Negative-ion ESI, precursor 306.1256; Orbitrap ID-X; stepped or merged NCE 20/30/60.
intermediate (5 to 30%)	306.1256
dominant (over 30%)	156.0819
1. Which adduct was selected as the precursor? [M-H]-
2. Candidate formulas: C12H22ClF4NO (+0.9 ppm), C9H19FN7O2P (+2.2 ppm), C18H17N3O2 (+2.6 ppm), C10H21F4N3OS (-4.1 ppm); 19 CHNOPSFCl formulas within 5 ppm
3. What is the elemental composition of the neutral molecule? C18H17N3O2
4. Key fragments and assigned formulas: 156.0819 C11H10N-
5. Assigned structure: c1ccn(C(C(=O)Nc2ccc(OC)nc2)c2ccccc2)c1
